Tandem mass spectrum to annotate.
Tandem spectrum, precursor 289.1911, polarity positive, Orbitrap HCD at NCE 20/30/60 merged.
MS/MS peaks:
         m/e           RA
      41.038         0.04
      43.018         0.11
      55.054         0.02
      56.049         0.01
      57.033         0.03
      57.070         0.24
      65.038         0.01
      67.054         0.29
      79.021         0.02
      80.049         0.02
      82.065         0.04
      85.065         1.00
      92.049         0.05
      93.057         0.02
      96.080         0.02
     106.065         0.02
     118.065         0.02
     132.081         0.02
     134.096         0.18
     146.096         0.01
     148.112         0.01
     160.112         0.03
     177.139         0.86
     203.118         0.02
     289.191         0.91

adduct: [M+H]+
neutral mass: 288.1838
fragments: 177.139 C11H17N2+, 134.096 C9H12N+, 92.049 C6H6N+, 85.065 C5H9O+, 67.054 C5H7+, 57.070 C4H9+, 43.018 C2H3O+, 41.038 C3H5+
formula: C17H24N2O2
smiles: C1CCC(C(=O)N2CCC(Cc3cccnc3)CC2)OC1
